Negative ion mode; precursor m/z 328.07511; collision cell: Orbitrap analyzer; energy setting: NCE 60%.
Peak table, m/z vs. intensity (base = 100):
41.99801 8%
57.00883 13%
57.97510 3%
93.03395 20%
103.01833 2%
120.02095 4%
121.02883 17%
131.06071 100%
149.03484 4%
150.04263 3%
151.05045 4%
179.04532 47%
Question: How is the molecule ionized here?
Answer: [M-H]-
Question: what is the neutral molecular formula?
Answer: C16H15N3O3S
Question: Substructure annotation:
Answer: amide; aniline nitrogen; benzene ring
Question: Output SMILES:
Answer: Cc1cccc(NC(=S)NNC(=O)c2ccc3c(c2)OCO3)c1
